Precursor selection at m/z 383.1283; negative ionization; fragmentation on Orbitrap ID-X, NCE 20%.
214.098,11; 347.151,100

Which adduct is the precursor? [M+Cl]-
Formulas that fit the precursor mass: C20H20N4O2 (+0.8 ppm), C16H25FO7 (+1.3 ppm), C15H23F3N4S (-1.9 ppm), C13H26F2O8 (-1.9 ppm), C19H25ClN2O2 (-4.5 ppm); 31 CHNOPSFCl formulas within 5 ppm
Which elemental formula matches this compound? C20H20N4O2
Enter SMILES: Cc1ccccc1NC(=O)c1cc(C(=O)Nc2ccccc2C)n(C)n1
